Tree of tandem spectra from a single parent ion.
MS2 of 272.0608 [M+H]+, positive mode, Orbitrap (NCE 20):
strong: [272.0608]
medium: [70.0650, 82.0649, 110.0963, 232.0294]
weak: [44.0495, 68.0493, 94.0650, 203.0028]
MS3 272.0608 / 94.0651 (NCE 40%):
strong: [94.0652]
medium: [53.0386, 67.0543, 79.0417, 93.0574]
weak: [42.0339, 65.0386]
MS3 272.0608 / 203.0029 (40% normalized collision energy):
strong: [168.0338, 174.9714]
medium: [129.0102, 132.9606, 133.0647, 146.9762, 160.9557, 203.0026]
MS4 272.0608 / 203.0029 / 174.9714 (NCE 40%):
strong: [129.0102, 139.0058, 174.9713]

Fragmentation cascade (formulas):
C13H16Cl2NO+, minus C7H8Cl2O gives C6H8N+
C13H16Cl2NO+, minus C4H7N gives C9H9Cl2O+, minus C2H4 gives C7H5Cl2O+
Write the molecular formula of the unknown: C13H15Cl2NO. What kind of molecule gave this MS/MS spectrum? Halobenzenes. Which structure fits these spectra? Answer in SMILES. c1cc(OCCCN(C)CC#C)c(Cl)cc1Cl. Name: Clorgiline.
